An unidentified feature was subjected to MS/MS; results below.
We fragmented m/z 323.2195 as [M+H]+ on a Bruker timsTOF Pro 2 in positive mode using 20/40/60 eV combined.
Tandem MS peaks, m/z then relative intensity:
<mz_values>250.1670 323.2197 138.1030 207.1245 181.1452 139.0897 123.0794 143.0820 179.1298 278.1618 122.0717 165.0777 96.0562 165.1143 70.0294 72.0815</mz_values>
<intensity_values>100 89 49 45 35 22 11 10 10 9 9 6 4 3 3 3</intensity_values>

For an [M+H]+ ion, the uncharged species has mass 323.2195 - 1.0073 = 322.2122 Da.
19 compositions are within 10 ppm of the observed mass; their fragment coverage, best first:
C15H26N6O2 +1.6 ppm, 93%
C13H25F3N6 +9.1 ppm, 89%
C15H34N2OS2 +3.0 ppm, 58%
C10H24F2N10 -9.7 ppm, 56%
C14H30N2O6 +5.7 ppm, 54%
m/z 143.0820 is explained by C15H26N6O2 as C6H11N2O2+; no subformula of C13H25F3N6 matches it.
C15H26N6O2 was retained as the molecular formula: +1.6 ppm, RDBE 6, best fragment agreement.
So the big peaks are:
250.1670 C12H20N5O+, loss of C3H7NO
207.1245 C10H15N4O+, loss of C5H12N2O
181.1452 C9H17N4+, loss of C6H10N2O2
143.0820 C6H11N2O2+, loss of C9H16N4
138.1030 C7H12N3+, loss of C8H15N3O2
Best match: C(C)(NC(=O)N1CCn2c(C(C)C)nnc2C1C)C(=O)N(C)C [C15H26N6O2]
